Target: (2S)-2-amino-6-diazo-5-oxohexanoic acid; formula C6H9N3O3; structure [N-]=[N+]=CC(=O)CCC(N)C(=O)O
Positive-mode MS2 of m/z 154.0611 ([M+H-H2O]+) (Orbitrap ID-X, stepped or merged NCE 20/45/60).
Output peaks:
53.0384 13
54.0337 11 <C3H4N+>
55.0177 4 <C3H3O+>
70.0649 4 <C4H8N+>
80.0492 8
126.0661 10 <C5H8N3O+>
154.0612 100 <C6H8N3O2+>
